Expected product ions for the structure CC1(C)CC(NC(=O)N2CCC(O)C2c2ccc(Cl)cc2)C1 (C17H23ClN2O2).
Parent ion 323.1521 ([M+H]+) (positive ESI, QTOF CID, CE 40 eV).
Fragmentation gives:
86.061:43[C4H8NO+] 125.016:100[C7H6Cl+] 127.055:4[C10H7+] 128.062:8[C10H8+] 138.995:5 139.032:7[C8H8Cl+] 145.089:5[C10H11N+] 147.068:3 151.032:7[C9H8Cl+] 153.047:8[C9H10Cl+] 163.032:8[C10H8Cl+] 169.043:12[C9H10ClO+] 180.058:73[C10H11ClN+] 181.053:15[C9H10ClN2+] 182.038:4[C9H9ClNO+] 224.048:3[C11H11ClNO2+]
Collision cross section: 178.1
